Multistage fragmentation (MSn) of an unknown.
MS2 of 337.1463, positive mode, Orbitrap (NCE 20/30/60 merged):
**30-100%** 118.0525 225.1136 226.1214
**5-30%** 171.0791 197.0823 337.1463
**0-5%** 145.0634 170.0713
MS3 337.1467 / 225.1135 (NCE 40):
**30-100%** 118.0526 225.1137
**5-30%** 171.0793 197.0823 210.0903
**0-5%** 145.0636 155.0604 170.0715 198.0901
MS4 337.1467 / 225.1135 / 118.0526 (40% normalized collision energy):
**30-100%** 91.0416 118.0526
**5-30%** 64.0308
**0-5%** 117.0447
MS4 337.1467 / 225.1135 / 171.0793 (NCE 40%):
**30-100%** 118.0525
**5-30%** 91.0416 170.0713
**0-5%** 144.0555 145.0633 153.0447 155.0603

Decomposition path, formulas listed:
C19H18FN4O+, minus C6H5FO gives C13H13N4+, minus C3H4N gives C10H9N3+
{"adduct": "[M+H-H2O]+", "formula": "C19H19FN4O2", "smiles": "O=C(Nc1ccccc1-c1n[nH]c(CC)n1)C(C)Oc1ccccc1F", "name": "N-[2-(3-ethyl-1H-1,2,4-triazol-5-yl)phenyl]-2-(2-fluorophenoxy)propanamide"}
